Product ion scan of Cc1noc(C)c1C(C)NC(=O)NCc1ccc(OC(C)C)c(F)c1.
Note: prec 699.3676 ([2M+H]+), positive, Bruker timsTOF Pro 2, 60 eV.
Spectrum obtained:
      m/z Abundance
===================
   82.067         8
   98.060        11
   99.056        12
  124.076       100
  167.083        23
  308.139        32
